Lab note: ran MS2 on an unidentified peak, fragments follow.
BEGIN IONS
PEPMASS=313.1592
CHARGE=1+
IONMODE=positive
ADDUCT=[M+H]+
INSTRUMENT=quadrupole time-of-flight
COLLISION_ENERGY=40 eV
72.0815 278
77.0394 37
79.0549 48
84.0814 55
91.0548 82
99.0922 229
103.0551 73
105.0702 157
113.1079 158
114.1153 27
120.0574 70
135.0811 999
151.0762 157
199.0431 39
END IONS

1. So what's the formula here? C15H24N2O3S
2. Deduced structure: CCN1CCN(S(=O)(=O)c2cc(C)c(OC)cc2C)CC1
